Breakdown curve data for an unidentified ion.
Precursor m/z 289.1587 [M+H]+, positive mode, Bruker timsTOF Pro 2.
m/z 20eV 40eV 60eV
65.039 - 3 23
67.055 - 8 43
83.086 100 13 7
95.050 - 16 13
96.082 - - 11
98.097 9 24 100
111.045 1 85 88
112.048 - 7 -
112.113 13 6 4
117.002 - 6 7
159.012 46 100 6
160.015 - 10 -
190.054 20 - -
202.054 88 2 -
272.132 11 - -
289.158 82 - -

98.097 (C6H12N+) becomes the base peak at high energy, while 83.086 (C6H11+) holds that role at low energy.
Fragments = 272.132 C13H22NO3S+, 202.054 C8H12NO3S+, 190.054 C7H12NO3S+, 159.012 C6H7O3S+, 112.113 C7H14N+, 98.097 C6H12N+, 96.082 C6H10N+, 95.050 C6H7O+
Formula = C13H24N2O3S
Smiles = Cc1cc(S(=O)(=O)N(C)CCC(N)C(C)C)c(C)o1
Name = N-(3-amino-4-methylpentyl)-N,2,5-trimethylfuran-3-sulfonamide
